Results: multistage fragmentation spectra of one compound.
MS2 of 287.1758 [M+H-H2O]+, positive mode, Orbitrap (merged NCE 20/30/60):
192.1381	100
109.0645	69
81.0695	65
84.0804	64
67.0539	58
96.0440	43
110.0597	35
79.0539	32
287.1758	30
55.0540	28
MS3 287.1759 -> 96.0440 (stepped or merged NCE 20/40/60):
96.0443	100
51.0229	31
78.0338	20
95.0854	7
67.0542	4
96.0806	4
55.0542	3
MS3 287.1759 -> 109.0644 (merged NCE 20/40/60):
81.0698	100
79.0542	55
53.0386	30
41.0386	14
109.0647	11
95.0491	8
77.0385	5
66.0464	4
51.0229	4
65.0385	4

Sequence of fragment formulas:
C17H23N2O2+ -(C12H17NO)-> C5H6NO+
C17H23N2O2+ -(C10H14N2O)-> C7H9O+
- Elemental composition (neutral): C17H24N2O3
- Which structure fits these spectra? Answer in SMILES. C1CN(C(=O)CC(C)(O)C2CC2)CCC1Oc1ccccn1
